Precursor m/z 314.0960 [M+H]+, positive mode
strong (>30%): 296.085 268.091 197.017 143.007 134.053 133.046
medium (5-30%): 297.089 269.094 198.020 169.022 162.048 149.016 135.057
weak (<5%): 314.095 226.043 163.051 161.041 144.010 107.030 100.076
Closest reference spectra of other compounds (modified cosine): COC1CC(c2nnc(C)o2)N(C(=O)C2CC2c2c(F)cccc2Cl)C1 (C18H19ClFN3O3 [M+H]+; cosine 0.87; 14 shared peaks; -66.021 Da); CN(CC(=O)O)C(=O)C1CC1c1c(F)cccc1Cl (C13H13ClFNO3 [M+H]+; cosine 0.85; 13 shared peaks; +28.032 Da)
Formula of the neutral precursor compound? C15H17ClFNO3
Name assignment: 3-{[2-(2-chloro-6-fluorophenyl)cyclopropyl]formamido}-2,2-dimethylpropanoic acid
Resolved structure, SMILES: c1(C2CC2C(=O)NCC(C)(C)C(=O)O)c(F)cccc1Cl
MS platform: Bruker timsTOF Pro 2
CE: 20/40/60 eV combined
Collision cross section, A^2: 168.6
